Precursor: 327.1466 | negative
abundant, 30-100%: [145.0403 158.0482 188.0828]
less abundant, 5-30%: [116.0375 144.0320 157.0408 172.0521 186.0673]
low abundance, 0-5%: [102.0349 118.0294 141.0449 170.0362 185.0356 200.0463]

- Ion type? [M-H]-
- Based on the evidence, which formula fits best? C17H20N4O3
- Give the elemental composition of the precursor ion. C17H19N4O3-
- Report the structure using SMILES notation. N1(CC)CC(C(=O)N(C)Cc2nc3ccccc3c(=O)[nH]2)CC1=O
- Which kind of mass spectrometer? Bruker timsTOF Pro 2
- CE: 60 eV
- CCS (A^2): 179.4
